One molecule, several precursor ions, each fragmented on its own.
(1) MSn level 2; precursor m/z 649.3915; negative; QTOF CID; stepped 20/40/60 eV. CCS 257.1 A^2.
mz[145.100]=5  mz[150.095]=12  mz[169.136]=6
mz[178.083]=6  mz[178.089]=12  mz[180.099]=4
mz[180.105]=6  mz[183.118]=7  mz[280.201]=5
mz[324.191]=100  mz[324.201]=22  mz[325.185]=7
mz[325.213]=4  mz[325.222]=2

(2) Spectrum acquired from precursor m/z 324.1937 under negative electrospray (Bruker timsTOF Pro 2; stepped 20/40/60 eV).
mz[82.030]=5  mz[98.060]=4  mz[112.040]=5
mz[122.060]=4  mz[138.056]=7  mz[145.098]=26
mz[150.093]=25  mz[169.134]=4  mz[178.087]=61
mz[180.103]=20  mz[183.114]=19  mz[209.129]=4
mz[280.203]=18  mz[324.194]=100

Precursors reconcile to 325.1994 from 649.3915 as [2M-H]-; 325.2010 from 324.1937 as [M-H]-.
formula	C16H27N3O4
fragments	from the [M-H]- precursor, 183.114 C9H15N2O2-, 180.103 C10H14NO2-, 178.087 C10H12NO2-, 150.093 C9H12NO-, 145.098 C6H13N2O2-
smiles	CN(C)CCN(CC(=O)O)C(=O)C1CC(=O)N(C2CCCC2)C1
